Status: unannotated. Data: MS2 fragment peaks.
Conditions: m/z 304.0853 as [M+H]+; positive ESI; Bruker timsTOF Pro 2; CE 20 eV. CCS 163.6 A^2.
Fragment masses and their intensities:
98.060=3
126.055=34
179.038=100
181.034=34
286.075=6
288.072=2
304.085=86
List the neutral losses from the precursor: H2O (water) to 286.075. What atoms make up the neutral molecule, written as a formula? C15H14ClN3O2. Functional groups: amide; lactam; benzene ring; pyridine; aryl chloride. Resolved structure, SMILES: Clc1cccc2ccc(NC(=O)C3CCNC(=O)C3)nc12. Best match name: N-(8-chloroquinolin-2-yl)-2-oxopiperidine-4-carboxamide.
